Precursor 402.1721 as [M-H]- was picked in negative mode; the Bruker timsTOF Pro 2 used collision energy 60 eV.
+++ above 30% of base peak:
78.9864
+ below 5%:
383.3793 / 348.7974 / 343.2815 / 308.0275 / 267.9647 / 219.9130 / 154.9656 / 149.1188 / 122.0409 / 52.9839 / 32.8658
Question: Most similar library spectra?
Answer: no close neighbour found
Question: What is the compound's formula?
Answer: C22H29NO4S
Question: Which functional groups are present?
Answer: amide, sulfone, benzene ring, furan
Question: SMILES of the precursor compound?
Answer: CS(=O)(=O)Cc1ccc(C(=O)NC2(c3ccc(C(C)(C)C)cc3)CCCC2)o1
Question: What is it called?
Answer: N-[1-(4-tert-butylphenyl)cyclopentyl]-5-(methanesulfonylmethyl)furan-2-carboxamide
